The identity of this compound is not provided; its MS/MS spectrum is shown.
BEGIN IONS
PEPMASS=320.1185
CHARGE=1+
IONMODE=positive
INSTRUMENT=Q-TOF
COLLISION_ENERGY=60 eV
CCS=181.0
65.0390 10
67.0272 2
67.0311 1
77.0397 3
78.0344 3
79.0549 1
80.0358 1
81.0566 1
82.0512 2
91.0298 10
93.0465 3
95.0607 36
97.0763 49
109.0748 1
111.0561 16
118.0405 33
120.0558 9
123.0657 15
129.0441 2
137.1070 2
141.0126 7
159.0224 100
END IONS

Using [M+H]+, the arithmetic 320.1185 - 1.0073 gives 319.1112 Da for M.
Candidates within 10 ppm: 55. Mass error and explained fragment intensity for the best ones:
C11H18FN5O3S -0.7 ppm, 100%
C9H12F3N9O -1.5 ppm, 100%
C14H17N5O2S +2.9 ppm, 100%
C9H18ClN9S +5.6 ppm, 99%
Coverage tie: C14H17N5O2S and C9H12F3N9O. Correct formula C14H17N5O2S, mass error +2.9 ppm, RDBE 9.
Peak-by-peak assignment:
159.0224 C5H7N2O2S+, loss of C9H11N3
141.0126 C5H5N2OS+, loss of C9H13N3O
120.0558 C6H6N3+, loss of C8H12N2O2S
118.0405 C6H4N3+, loss of C8H14N2O2S
97.0763 C5H9N2+, loss of C9H9N3O2S
95.0607 C5H7N2+, loss of C9H11N3O2S
91.0298 C5H3N2+, loss of C9H15N3O2S
Assign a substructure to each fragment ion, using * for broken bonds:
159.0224 *n1nc(C)c(S(*)(=O)=O)c1C
120.0558 *Nc1ccnc(C#N)c1
118.0405 *Nc1ccnc(C#N)c1
97.0763 *c1c(C)nn(*)c1C
Solution: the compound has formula C14H17N5O2S and SMILES Cc1nn(C(C)C)c(C)c1S(=O)(=O)Nc1ccnc(C#N)c1.
